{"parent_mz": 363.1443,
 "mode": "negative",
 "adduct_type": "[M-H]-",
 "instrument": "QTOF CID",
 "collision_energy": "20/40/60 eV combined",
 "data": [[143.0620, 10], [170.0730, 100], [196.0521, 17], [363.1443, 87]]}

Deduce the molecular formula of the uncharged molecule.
C18H19F3N4O
Identify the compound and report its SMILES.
CC1(C)C(C(F)(F)F)CCN1C(=O)Nc1cnc(-c2ccccc2)nc1
What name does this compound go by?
2,2-dimethyl-N-(2-phenylpyrimidin-5-yl)-3-(trifluoromethyl)pyrrolidine-1-carboxamide
